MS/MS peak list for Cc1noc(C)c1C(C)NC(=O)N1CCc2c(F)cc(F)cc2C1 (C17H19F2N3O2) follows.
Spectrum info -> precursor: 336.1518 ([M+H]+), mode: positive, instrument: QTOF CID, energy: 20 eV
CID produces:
strong (>30%): 124.076 196.058 239.100 336.153
medium (5-30%): 167.083 170.078 213.084
weak (<5%): 82.066 98.061 153.052 168.063
Ion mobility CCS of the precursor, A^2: 180.5
